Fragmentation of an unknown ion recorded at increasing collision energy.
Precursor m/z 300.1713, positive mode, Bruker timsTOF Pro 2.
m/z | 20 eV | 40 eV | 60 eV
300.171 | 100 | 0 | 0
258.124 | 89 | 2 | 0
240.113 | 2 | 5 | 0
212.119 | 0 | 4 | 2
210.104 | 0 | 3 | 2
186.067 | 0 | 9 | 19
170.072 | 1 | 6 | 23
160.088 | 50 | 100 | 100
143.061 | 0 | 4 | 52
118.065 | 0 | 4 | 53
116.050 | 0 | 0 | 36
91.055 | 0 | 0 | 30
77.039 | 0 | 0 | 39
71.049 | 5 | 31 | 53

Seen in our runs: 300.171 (C17H22N3O2+) tops the low-energy scan, 160.088 (C9H10N3+) tops the high-energy scan.
{"adduct": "[M+H]+", "fragments": "258.124 C14H16N3O2+, 186.067 C10H8N3O+, 170.072 C10H8N3+, 160.088 C9H10N3+, 143.061 C9H7N2+, 77.039 C6H5+, 71.049 C4H7O+", "formula": "C17H21N3O2", "smiles": "CC(C)n1nc(-c2ccccc2)cc1NC(=O)C1CCCO1"}
